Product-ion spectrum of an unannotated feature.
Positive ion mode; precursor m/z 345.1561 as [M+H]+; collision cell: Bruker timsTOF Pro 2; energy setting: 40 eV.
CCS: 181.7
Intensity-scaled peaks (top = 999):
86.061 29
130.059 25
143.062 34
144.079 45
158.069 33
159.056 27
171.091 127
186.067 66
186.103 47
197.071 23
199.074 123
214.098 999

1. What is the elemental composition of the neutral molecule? C17H20N4O4
2. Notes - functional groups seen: carboxylic acid, urea, benzene ring, morpholine, pyrazole
3. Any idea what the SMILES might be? CCc1c(NC(=O)N2CCOC(C(=O)O)C2)cnn1-c1ccccc1
